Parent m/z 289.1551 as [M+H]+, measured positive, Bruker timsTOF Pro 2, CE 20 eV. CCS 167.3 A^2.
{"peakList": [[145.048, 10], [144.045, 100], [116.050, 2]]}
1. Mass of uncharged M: 288.1474
2. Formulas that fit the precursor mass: C9H20N8OS (-0.9 ppm), C16H20N2O3 (+1.5 ppm), C11H23F3N2OS (-1.7 ppm), C10H22F2N2O5 (-6.4 ppm), C14H19F3N2O (+10.0 ppm); 20 CHNOPSFCl formulas within 10 ppm
3. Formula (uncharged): C16H20N2O3
4. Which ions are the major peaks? 144.045 C9H6NO+
5. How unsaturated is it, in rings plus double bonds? 8
6. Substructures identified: ester, amide, methoxy, benzene ring, indole
7. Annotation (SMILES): C(C)C(C)C(NC(=O)c1ccc2[nH]ccc2c1)C(=O)OC
8. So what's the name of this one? methyl 2-[(1H-indol-5-yl)formamido]-3-methylpentanoate
